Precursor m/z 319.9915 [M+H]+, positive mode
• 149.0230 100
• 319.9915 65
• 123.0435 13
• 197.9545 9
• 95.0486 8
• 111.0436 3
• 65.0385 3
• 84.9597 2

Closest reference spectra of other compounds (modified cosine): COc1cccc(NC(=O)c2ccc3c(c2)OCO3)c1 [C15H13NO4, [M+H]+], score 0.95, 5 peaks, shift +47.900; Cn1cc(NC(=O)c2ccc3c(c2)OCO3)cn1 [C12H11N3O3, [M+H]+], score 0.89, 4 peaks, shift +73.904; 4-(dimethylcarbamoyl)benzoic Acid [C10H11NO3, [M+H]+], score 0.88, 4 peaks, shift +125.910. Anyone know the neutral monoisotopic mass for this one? 318.9844. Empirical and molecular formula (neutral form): C14H10BrNO3. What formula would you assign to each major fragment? 197.9545 C7H5BrNO+, 149.0230 C8H5O3+, 123.0435 C7H7O2+. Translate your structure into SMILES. O=C(Nc1cccc(Br)c1)c1ccc2c(c1)OCO2. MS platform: Orbitrap ID-X. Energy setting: stepped or merged NCE 20/30/60.
